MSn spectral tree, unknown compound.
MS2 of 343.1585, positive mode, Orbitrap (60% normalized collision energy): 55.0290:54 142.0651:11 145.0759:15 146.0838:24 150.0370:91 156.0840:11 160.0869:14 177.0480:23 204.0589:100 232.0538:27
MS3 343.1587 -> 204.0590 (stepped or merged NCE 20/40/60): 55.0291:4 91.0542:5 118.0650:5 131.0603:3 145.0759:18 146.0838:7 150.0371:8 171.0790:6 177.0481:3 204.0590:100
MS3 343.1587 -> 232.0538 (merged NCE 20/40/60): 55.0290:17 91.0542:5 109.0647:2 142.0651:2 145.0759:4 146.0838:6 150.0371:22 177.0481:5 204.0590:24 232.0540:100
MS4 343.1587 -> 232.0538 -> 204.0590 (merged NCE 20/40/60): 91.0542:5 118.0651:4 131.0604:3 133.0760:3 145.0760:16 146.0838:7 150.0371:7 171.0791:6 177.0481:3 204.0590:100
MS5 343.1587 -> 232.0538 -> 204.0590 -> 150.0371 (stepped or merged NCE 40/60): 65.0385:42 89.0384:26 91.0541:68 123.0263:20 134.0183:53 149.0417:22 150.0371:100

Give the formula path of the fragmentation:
C18H23N4OS+ -(C8H13NO)-> C10H10N3S+
C18H23N4OS+ -(C7H13N)-> C11H10N3OS+ -(CO)-> C10H10N3S+ -(C2H2N2)-> C8H8NS+
Precursor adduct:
[M+H]+
Formula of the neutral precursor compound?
C18H22N4OS
Candidate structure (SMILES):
Cc1ccc(-n2cnnc2SCC(=O)N2CCC(C3CC3)C2)cc1
